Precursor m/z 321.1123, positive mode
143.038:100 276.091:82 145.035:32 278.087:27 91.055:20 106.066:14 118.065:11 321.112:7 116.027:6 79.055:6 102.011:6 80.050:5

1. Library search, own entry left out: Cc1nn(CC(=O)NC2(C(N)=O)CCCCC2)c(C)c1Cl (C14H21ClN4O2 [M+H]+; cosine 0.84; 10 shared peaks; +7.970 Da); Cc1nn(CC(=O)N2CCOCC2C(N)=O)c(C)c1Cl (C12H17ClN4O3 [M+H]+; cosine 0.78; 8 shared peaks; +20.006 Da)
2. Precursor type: [M+H]+
3. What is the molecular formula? C15H17ClN4O2
4. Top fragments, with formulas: 276.091 C14H15ClN3O+, 143.038 C6H8ClN2+, 118.065 C8H8N+, 106.066 C7H8N+, 91.055 C7H7+
5. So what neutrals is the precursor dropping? CH3NO (formamide (or NH3 + CO)) to 276.091
6. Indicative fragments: 91.055 = benzyl/tropylium
7. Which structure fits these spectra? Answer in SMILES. Cc1nn(CC(=O)NC(C(N)=O)c2ccccc2)c(C)c1Cl
8. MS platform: Bruker timsTOF Pro 2
9. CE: 20/40/60 eV combined
10. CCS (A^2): 174.2
